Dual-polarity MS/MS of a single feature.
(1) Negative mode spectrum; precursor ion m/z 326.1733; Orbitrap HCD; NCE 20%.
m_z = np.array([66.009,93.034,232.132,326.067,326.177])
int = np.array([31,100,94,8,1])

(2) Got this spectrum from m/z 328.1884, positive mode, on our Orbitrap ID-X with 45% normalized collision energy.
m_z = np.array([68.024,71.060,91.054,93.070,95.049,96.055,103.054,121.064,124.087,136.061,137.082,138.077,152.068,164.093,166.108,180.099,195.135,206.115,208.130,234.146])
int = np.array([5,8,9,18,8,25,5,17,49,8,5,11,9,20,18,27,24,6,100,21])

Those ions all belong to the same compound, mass 327.1806 from 326.1733 as [M-H]-, 327.1811 from 328.1884 as [M+H]+.
Molecular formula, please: C16H21N7O. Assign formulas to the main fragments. from the [M+H]+ precursor, 234.146 C10H16N7+, 208.130 C8H14N7+, 195.135 C8H15N6+, 180.099 C6H10N7+, 164.093 C7H10N5+. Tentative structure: CCNc1nc(NCC)nc(N(C#N)CCOc2ccccc2)n1.
